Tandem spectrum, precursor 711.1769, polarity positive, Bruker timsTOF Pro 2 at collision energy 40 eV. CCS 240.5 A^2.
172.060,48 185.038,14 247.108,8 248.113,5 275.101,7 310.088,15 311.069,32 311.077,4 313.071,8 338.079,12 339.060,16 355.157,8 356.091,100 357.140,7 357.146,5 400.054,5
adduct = [2M+H]+
formula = C14H17N3O6S
fragments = 356.091 C14H18N3O6S+; 247.108 C13H15N2O3+; 172.060 C7H10NO4+
groups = carboxylic acid; amide; lactam; sulfonamide; benzene ring
smiles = CN(CC(=O)O)C(=O)C1CC(=O)N(c2cccc(S(N)(=O)=O)c2)C1
